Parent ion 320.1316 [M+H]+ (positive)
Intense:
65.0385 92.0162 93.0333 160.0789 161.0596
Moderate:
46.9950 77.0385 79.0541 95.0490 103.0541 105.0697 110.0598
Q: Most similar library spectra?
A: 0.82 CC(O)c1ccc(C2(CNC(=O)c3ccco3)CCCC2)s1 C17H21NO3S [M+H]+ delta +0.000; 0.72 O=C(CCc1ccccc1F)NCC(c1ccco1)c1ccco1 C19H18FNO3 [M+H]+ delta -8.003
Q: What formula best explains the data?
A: C17H21NO3S
Q: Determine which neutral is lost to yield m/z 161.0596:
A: C7H13NOS
Q: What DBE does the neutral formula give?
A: 8
Q: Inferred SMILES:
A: O=C(CSC1CCCC1)NCC(c1ccco1)c1ccco1
Q: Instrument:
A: Orbitrap ID-X, MSn scans merged into one pseudo-MS2
Q: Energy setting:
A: merged NCE 15/20/40/60
